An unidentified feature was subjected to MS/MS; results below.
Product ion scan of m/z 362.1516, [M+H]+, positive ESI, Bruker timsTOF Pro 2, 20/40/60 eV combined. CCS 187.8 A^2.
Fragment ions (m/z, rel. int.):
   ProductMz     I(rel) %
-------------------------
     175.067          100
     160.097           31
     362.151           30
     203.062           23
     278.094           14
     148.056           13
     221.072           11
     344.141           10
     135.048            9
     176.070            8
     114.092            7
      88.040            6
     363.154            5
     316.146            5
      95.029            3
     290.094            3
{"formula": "C18H20FN3O4", "smiles": "O=C(O)CN(C(=O)Cc1ccn(-c2ccc(F)cc2)n1)C1CCOCC1", "name": "2-{2-[1-(4-fluorophenyl)-1H-pyrazol-3-yl]-N-(oxan-4-yl)acetamido}acetic acid"}
